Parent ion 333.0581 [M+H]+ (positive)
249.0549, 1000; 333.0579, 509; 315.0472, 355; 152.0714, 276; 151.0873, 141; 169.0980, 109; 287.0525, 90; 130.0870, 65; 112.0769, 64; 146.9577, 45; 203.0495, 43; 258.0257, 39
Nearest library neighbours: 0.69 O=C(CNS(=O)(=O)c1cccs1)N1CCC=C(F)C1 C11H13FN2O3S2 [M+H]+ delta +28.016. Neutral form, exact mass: 332.0501. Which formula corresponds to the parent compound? C12H16N2O5S2. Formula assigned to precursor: C12H17N2O5S2+. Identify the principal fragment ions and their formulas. 315.0472 C12H15N2O4S2+; 287.0525 C11H15N2O3S2+; 249.0549 C8H13N2O5S+; 169.0980 C8H13N2O2+; 152.0714 C8H10NO2+; 151.0873 C8H11N2O+; 130.0870 C6H12NO2+; 112.0769 C6H10NO+. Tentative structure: O=C(O)C1CCCN(C(=O)CNS(=O)(=O)c2cccs2)C1. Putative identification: 1-[2-(thiophene-2-sulfonamido)acetyl]piperidine-3-carboxylic acid. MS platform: Bruker timsTOF Pro 2. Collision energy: 20 eV. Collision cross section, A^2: 168.3.
